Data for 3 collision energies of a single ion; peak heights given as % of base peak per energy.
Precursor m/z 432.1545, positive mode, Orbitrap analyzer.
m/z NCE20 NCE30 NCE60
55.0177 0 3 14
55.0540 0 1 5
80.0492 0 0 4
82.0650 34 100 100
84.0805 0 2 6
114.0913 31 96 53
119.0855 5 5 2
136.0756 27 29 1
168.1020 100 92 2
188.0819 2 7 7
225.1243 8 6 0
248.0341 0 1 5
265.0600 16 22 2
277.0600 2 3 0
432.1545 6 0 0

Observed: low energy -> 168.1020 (C9H14NO2+) base peak; high energy -> 82.0650 (C5H8N+) base peak.
Q: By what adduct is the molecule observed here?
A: [M+H]+
Q: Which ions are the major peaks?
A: 265.0600 C10H10ClN6O+, 168.1020 C9H14NO2+, 136.0756 C8H10NO+, 114.0913 C6H12NO+, 82.0650 C5H8N+, 55.0177 C3H3O+
Q: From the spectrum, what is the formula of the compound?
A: C19H22ClN7O3
Q: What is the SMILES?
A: C1(OC)CN(C(=O)C=C)CC1COc1nc(Nc2cnn(C)c2)nc2[nH]cc(Cl)c12
